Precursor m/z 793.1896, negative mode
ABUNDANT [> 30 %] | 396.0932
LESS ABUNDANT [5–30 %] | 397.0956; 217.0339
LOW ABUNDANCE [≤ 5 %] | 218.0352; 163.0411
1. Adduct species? [2M-H]-
2. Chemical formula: C21H19NO5S
3. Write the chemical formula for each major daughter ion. 217.0339 C12H9O2S-
4. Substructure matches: carboxylic acid; phenol; sulfonamide; benzene ring
5. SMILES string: O=C(O)C(Cc1ccc(O)cc1)NS(=O)(=O)c1ccc(-c2ccccc2)cc1
6. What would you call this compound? (2R)-2-{[1,1'-biphenyl]-4-sulfonamido}-3-(4-hydroxyphenyl)propanoic acid
7. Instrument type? Bruker timsTOF Pro 2
8. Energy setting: 40 eV
9. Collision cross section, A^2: 261.0
